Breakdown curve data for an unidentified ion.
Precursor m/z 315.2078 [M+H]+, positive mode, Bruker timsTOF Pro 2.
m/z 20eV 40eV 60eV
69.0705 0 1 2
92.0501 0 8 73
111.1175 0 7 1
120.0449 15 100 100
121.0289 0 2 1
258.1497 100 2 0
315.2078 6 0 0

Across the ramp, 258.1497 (C16H20NO2+) is the base peak at the low end and 120.0449 (C7H6NO+) at the high end.
Can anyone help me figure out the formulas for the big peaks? 258.1497 C16H20NO2+; 120.0449 C7H6NO+; 92.0501 C6H6N+. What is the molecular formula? C19H26N2O2. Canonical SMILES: CC1(C)CCC(C(=O)Nc2ccc(C(=O)NC3CC3)cc2)CC1.
